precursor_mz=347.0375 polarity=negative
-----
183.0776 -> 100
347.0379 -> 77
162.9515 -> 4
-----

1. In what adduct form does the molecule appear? [M-H]-
2. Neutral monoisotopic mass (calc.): 348.0444
3. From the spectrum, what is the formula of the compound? C14H15Cl2FN2O3
4. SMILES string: NC(=O)C1(CNC(=O)c2cc(F)c(Cl)cc2Cl)CCOCC1
5. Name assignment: 4-{[(2,4-dichloro-5-fluorophenyl)formamido]methyl}oxane-4-carboxamide
6. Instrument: Bruker timsTOF Pro 2
7. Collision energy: 20 eV
8. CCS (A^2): 174.2
